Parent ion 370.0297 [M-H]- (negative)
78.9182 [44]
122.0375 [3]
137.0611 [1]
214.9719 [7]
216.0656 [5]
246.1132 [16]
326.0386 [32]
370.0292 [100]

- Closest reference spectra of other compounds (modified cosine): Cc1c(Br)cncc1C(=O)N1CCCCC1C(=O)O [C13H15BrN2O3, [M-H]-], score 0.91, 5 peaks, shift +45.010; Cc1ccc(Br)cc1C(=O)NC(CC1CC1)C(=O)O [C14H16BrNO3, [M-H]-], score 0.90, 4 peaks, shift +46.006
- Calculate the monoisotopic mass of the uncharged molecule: 371.0368
- Molecular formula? C15H18BrNO5
- PRECURSOR_FORMULA: C15H17BrNO5-
- Fragmentation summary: 326.0386 C14H17BrNO3-, 246.1132 C14H16NO3-, 216.0656 C12H10NO3-, 214.9719 C8H8BrO2-, 78.9182 Br-
- Which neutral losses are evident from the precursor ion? CO2 (carbon dioxide) to 326.0386
- What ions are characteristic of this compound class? 78.9182 = bromide
- Proposed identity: 1-(4-bromo-3,5-dimethoxybenzamido)cyclopentane-1-carboxylic acid
- Inferred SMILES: COc1cc(C(=O)NC2(C(=O)O)CCCC2)cc(OC)c1Br
- Instrument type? Bruker timsTOF Pro 2
- Which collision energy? stepped 20/40/60 eV
- Collision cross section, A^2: 185.1
